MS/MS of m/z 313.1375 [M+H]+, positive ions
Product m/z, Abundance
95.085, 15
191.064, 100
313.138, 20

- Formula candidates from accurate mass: C14H23ClF2O3 (-0.5 ppm), C15H21FN2O2S (-1.8 ppm), C18H20N2OS (+1.9 ppm), C17H22ClFO2 (+3.2 ppm), C16H25O2PS (-3.4 ppm); 18 CHNOPSFCl formulas within 5 ppm
- what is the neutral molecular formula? C18H20N2OS
- Determine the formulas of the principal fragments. 191.064 C10H11N2S+, 95.085 C7H11+
- What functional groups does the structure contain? amide, benzene ring, thiazole
- Record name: N-(5-methyl-4-phenyl-1,3-thiazol-2-yl)bicyclo[2.2.1]heptane-2-carboxamide
- Give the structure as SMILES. Cc1sc(NC(=O)C2CC3CCC2C3)nc1-c1ccccc1
- Instrument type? Orbitrap ID-X
- Collision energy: 30% (normalized)
